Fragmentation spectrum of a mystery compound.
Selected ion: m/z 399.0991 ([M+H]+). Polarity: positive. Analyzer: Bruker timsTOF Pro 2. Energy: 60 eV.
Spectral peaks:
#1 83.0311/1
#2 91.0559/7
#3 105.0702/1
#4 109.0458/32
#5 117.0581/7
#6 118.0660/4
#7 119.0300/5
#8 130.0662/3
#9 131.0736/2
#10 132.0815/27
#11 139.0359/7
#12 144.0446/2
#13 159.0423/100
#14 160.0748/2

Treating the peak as [M+H]+ leaves a neutral of 399.0991 - 1.0073 = 398.0918 Da.
216 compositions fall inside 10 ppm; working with C18H17F3N2O3S (+1.6 ppm; RDBE 10).
Diagnostic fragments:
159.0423 C8H6F3+, loss of C10H12N2O3S
139.0359 C8H5F2+, loss of C10H13FN2O3S
Likely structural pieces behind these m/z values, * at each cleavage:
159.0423 *Cc1cccc(C(F)(F)F)c1
The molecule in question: N-[2-(2-oxo-2,3-dihydro-1H-indol-1-yl)ethyl]-1-[3-(trifluoromethyl)phenyl]methanesulfonamide (C18H17F3N2O3S), SMILES O=C1Cc2ccccc2N1CCNS(=O)(=O)Cc1cccc(C(F)(F)F)c1.
